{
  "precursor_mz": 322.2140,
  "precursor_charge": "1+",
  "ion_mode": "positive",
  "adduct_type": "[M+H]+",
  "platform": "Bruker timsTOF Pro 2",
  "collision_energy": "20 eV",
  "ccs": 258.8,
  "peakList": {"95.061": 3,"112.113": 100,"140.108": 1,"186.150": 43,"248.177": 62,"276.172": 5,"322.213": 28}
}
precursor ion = C17H28N3O3+
formula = C17H27N3O3
groups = ester, amide, pyrrolidine, pyrazole
smiles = CCCC1(C(=O)OCC)CCCN1C(=O)CCc1cnn(C)c1
